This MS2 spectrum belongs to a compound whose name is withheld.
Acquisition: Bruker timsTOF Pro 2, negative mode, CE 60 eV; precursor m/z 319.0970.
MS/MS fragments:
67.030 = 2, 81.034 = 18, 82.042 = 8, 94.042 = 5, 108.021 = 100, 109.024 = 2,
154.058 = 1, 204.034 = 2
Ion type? [M-H]-
Theoretical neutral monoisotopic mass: 320.1040
Which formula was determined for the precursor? C15H16ClN4O2-
Determine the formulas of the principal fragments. 108.021 C4H2N3O-; 94.042 C4H4N3-; 82.042 C3H4N3-; 81.034 C5H5O-
Propose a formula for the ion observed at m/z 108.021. C4H2N3O-
Precursor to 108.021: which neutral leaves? C11H14ClNO
What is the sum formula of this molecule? C15H17ClN4O2
Equivalents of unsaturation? 9
What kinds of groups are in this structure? amide; secondary amine; benzene ring; morpholine; pyrazole; aryl chloride
Compound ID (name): N-{1-[(4-chlorophenyl)methyl]-1H-pyrazol-5-yl}morpholine-2-carboxamide
2D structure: O=C(Nc1ccnn1Cc1ccc(Cl)cc1)C1CNCCO1
